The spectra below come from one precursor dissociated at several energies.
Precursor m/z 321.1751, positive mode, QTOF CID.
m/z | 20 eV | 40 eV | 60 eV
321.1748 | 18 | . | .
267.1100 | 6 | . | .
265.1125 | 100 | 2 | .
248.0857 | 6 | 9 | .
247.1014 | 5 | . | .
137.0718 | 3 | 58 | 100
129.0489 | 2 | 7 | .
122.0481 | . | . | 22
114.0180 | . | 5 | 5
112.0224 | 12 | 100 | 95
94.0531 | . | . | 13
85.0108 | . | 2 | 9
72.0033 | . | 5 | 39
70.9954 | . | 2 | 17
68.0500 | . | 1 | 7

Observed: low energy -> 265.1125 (C12H17N4OS+) base peak; high energy -> 137.0718 (C7H9N2O+) base peak.
ADDUCT	[M+H]+
FRAGMENTS	265.1125 C12H17N4OS+; 137.0718 C7H9N2O+; 112.0224 C5H6NS+
FORMULA	C16H24N4OS
SMILES	Cc1csc(CNC(=O)c2cc(C(C)C)n(C(C)(C)C)n2)n1
NAME	1-tert-butyl-N-[(4-methyl-1,3-thiazol-2-yl)methyl]-5-(propan-2-yl)-1H-pyrazole-3-carboxamide
